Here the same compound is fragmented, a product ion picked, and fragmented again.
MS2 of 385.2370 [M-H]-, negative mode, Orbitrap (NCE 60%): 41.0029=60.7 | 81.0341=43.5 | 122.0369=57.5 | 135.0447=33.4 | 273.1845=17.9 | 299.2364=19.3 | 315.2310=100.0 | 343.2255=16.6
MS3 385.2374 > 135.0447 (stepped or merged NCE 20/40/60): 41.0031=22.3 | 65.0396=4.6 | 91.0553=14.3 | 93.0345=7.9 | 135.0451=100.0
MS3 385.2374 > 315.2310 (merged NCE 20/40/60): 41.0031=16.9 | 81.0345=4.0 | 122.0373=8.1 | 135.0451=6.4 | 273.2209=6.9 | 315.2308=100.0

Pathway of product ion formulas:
C24H33O4- -(C16H26O2)-> C8H7O2-
- Formula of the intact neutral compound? C24H34O4
- Any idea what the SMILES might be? c1(O)cc(O)cc(CCCCCCCCCCCCc2cc(O)cc(O)c2)c1
